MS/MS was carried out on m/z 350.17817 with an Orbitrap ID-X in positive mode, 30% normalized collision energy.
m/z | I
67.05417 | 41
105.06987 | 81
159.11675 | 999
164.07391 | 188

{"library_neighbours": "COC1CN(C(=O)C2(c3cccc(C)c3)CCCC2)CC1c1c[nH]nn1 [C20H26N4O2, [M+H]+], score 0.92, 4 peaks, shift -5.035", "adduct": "[M+H]+", "formula": "C19H27NO3S", "precursor_ion": "C19H28NO3S+", "fragments": "164.07391 C6H14NO2S+; 159.11675 C12H15+; 105.06987 C8H9+", "groups": "amide, sulfone, benzene ring, piperidine", "smiles": "Cc1cccc(C2(C(=O)N3CCCC(S(C)(=O)=O)C3)CCCC2)c1"}
